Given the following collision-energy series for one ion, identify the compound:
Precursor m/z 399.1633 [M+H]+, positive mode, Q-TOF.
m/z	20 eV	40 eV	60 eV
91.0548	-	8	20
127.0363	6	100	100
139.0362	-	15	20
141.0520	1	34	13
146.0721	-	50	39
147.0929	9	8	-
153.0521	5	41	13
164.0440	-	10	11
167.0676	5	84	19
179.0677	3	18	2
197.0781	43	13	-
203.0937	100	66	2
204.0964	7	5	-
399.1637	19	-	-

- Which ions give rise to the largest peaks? 197.0781 C11H11F2O+, 179.0677 C11H9F2+, 167.0676 C10H9F2+, 153.0521 C9H7F2+, 141.0520 C8H7F2+, 139.0362 C8H5F2+, 127.0363 C7H5F2+
- Which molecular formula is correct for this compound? C21H20F2N4O2
- Identified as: N-[4-(2,4-difluorophenyl)oxan-4-yl]-2-(4-phenyl-1H-1,2,3-triazol-1-yl)acetamide
- Predicted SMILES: c1c(F)ccc(C2(NC(=O)Cn3cc(-c4ccccc4)nn3)CCOCC2)c1F
